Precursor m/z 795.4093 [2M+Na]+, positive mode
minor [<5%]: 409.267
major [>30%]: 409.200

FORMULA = C24H26N4O
FRAGMENTS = 409.200 C24H26N4NaO+
INSTRUMENT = Bruker timsTOF Pro 2
COLLISION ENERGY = 60 eV
CCS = 279.3
